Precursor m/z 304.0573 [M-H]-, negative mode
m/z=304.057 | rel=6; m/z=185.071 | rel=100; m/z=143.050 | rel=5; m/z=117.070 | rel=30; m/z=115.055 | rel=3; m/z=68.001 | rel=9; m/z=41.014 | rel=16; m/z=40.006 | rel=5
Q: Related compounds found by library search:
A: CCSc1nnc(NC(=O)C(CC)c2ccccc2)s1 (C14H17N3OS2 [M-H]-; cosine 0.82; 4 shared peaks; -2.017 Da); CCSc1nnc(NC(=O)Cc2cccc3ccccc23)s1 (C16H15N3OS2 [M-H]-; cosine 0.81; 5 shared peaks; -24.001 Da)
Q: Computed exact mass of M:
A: 305.0657
Q: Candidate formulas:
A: C6H14ClF2N7OS (+2.8 ppm), C14H15N3OS2 (-3.5 ppm), C6H17ClFN7S2 (-4.5 ppm); 27 CHNOPSFCl formulas within 5 ppm
Q: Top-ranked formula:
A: C14H15N3OS2
Q: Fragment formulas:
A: 143.050 C10H7O-; 117.070 C9H9-
Q: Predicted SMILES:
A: CCSc1nnc(NC(=O)C2CC2c2ccccc2)s1
Q: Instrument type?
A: Orbitrap ID-X, MSn scans merged into one pseudo-MS2
Q: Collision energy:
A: NCE 20/30/40/60 merged
